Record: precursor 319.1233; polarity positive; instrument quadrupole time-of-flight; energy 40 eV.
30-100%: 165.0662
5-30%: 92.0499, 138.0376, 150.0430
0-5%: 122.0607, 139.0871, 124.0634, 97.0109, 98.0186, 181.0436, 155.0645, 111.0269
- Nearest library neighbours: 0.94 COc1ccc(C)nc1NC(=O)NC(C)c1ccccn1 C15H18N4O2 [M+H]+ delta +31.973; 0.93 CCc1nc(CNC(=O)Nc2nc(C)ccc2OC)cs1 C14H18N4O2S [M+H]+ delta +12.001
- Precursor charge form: [M+H]+
- Neutral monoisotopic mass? 318.1150
- What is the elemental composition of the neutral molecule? C15H18N4O2S
- Which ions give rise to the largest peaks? 165.0662 C8H9N2O2+; 150.0430 C7H6N2O2+; 138.0376 C7H8NS+; 122.0607 C7H8NO+; 92.0499 C6H6N+
- Structure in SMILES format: COc1ccc(C)nc1NC(=O)NCc1nc(C2CC2)cs1
